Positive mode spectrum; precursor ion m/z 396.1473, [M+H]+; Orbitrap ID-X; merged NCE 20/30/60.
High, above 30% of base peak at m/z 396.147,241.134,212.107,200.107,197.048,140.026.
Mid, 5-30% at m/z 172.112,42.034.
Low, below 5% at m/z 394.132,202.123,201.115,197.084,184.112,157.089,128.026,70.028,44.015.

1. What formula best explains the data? C22H22ClN3O2
2. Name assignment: N-(2-CHLOROPHENYL)-2-{5,8-DIMETHYL-10-OXO-1H,2H,3H,4H,5H,10H-BENZO[B]1,6-NAPHTHYRIDIN-2-YL}ACETAMIDE
3. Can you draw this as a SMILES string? Cc1ccc2c(c1)c(=O)c1c(n2C)CCN(CC(=O)Nc2ccccc2Cl)C1
